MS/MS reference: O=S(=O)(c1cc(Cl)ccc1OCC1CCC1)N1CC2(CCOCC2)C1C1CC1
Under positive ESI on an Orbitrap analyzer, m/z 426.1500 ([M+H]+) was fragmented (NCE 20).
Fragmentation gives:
> 30 %: 69.0696 [C5H9+], 107.0852 [C8H11+], 121.1007 [C9H13+], 133.1007 [C10H13+], 151.1113 [C10H15O+], 219.9831 [C7H7ClNO3S+].
